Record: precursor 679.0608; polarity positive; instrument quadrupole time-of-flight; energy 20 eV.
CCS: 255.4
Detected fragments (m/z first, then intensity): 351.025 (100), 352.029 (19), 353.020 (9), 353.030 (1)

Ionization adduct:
[2M+Na]+
Which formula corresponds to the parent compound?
C13H13FN2O3S2
